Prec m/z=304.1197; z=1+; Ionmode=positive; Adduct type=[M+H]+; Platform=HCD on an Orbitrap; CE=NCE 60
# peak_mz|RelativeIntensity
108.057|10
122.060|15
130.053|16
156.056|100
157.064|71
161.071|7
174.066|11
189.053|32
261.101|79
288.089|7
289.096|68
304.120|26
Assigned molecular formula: C17H13N5O
Report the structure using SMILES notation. COc1ccc(-c2nc3nccc(-c4ccncc4)n3n2)cc1
Name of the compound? 2-(4-methoxyphenyl)-7-(pyridin-4-yl)[1,2,4]triazolo[1,5-a]pyrimidine
